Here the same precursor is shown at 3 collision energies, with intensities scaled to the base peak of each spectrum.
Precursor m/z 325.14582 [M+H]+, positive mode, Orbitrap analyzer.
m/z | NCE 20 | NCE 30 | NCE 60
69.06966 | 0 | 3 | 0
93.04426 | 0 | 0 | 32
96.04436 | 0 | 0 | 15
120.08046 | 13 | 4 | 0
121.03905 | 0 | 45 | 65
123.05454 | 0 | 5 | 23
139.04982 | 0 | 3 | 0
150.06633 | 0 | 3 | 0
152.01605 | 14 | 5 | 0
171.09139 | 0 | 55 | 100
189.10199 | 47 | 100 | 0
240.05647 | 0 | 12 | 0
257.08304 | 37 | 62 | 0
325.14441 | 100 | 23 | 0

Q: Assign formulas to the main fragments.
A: 257.08304 C13H10FN4O+, 240.05647 C13H7FN3O+, 93.04426 C5H5N2+
Q: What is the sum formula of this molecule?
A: C18H17FN4O
Q: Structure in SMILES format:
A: Fc1cccc(-c2noc(-c3cccnc3NC3CCCC3)n2)c1
